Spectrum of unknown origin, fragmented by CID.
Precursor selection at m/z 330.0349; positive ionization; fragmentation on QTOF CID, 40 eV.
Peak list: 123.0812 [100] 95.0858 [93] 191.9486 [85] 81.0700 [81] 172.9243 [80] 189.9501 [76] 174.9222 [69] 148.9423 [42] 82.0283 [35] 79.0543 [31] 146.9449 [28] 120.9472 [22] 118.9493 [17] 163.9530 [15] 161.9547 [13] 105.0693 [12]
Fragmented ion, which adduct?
[M+H]+
Exact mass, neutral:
329.0263
Looking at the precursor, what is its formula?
C13H17BrNO4+
Peak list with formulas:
189.9501 C5H5BrNO2+; 172.9243 C5H2BrO2+; 146.9449 C4H4BrO+; 123.0812 C8H11O+; 95.0858 C7H11+; 82.0283 C4H4NO+; 81.0700 C6H9+; 79.0543 C6H7+
Precursor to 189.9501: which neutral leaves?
C8H12O2
Provide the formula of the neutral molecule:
C13H16BrNO4
Contained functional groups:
carboxylic acid, amide, furan, aryl bromide
Canonical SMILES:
O=C(O)CC1(NC(=O)c2coc(Br)c2)CCCCC1
Compound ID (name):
2-[1-(5-bromofuran-3-amido)cyclohexyl]acetic acid
